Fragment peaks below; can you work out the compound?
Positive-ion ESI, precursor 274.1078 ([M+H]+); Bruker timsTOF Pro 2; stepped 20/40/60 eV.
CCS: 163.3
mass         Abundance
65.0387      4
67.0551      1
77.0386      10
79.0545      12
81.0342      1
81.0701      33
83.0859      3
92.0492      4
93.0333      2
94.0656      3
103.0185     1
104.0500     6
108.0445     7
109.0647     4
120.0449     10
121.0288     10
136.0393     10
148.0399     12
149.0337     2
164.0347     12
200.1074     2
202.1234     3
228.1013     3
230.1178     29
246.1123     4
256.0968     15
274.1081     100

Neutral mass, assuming [M+H]+: 274.1078 - 1.0073 = 273.1005 Da.
Even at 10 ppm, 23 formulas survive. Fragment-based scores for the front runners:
C8H15N7O2S -1.0 ppm, 96%
C15H15NO4 +1.5 ppm, 99%
C9H16N5O3P +5.3 ppm, 100%
C8H12FN7O3 +7.2 ppm, 98%
Candidate C15H15NO4 preferred (+1.5 ppm, RDBE 9); candidates such as C9H16N5O3P achieve the same coverage only with more heteroatom kinds.
Candidate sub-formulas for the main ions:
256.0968 C15H14NO3+, loss of water (H2O)
230.1178 C14H16NO2+, loss of carbon dioxide (CO2)
164.0347 C8H6NO3+, loss of C7H10O
148.0399 C8H6NO2+, loss of C7H10O2
136.0393 C7H6NO2+, loss of C8H10O2
120.0449 C7H6NO+, loss of C8H10O3
81.0701 C6H9+, loss of C9H7NO4
79.0545 C6H7+, loss of C9H9NO4
77.0386 C6H5+, loss of C9H11NO4; phenyl
Bond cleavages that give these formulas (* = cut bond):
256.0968 *C(=O)c1ccc(N2C(=O)C3CCCCC3C2=O)cc1
230.1178 *c1ccc(N2C(=O)C3CCCCC3C2=O)cc1
136.0393 *N(*)c1ccc(C(=O)O)cc1
81.0701 *C1CCCCC1*
So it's O=C(O)c1ccc(N2C(=O)C3CCCCC3C2=O)cc1, which fits C15H15NO4.
